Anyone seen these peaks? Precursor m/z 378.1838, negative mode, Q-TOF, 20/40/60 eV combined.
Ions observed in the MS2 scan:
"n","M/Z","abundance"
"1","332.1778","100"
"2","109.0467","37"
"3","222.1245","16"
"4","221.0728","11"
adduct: [M+HCOO]-
formula: C18H24FN3O2
neutral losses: CH2O2 (formic acid from the adduct) to 332.1778
groups: amide, urea, benzene ring, piperidine, pyrrolidine, aryl fluoride
smiles: CC1(C)C2CN(C(=O)NCCNC(=O)Cc3cccc(F)c3)CC21
